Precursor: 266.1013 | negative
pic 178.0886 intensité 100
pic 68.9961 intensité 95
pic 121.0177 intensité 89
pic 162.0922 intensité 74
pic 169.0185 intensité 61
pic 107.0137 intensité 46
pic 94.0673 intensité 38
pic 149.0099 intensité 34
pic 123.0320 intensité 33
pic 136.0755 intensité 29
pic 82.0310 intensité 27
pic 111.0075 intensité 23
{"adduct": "[M-H]-", "formula": "C11H16F3NO3", "smiles": "CCCCN(CC(F)(F)F)C(=O)C1CC1C(=O)O", "instrument": "Bruker timsTOF Pro 2", "collision_energy": "40 eV", "ccs": "154.1"}
